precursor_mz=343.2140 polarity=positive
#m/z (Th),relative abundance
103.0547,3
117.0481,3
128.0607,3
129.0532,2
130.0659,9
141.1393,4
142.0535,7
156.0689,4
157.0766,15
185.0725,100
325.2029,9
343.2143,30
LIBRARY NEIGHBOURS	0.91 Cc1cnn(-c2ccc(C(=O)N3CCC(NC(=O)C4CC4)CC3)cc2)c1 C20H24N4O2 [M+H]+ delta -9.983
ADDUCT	[M+H]+
CANDIDATE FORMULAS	C16H27FN4O3 (0.0 ppm), C19H26N4O2 (+3.4 ppm), C15H32ClFN2O3 (-5.3 ppm), C18H30O6 (+7.3 ppm), C24H26N2 (-8.4 ppm); 32 CHNOPSFCl formulas within 10 ppm
FORMULA	C19H26N4O2
PRECURSOR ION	C19H27N4O2+
FRAGMENTS	325.2029 C19H25N4O+, 185.0725 C11H9N2O+, 157.0766 C10H9N2+
GROUPS	amide, alcohol, tertiary amine, benzene ring, piperazine, pyrazole
SMILES	Cc1cnn(-c2ccc(C(=O)N3CCN(CC(C)(C)O)CC3)cc2)c1
INSTRUMENT	Bruker timsTOF Pro 2
COLLISION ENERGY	20/40/60 eV combined
CCS	195.3
